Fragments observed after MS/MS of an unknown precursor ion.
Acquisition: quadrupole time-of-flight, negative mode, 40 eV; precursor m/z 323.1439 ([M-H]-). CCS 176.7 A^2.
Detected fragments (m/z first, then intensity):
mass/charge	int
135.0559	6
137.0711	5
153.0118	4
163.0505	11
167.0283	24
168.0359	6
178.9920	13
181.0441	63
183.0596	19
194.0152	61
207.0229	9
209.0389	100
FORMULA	C16H24N2O3S
SMILES	CSc1nc(C)c(CCC(=O)OC2CCCCCC2)c(=O)[nH]1
